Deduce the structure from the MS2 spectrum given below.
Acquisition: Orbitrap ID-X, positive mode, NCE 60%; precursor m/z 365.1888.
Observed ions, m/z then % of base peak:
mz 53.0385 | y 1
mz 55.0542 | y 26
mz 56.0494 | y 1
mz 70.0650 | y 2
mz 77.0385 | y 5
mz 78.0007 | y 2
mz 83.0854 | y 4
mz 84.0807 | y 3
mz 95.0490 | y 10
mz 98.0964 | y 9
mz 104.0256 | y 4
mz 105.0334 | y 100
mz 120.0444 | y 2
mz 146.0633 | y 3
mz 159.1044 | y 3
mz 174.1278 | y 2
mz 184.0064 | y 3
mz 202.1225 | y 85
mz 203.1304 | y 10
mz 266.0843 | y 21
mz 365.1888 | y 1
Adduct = [M+H]+
Formula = C19H28N2O3S
Name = [4-(2-Methyl-piperidine-1-sulfonyl)-phenyl]-(2-methyl-piperidin-1-yl)-methanone
Smiles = CC1CCCCN1C(=O)c1ccc(S(=O)(=O)N2CCCCC2C)cc1
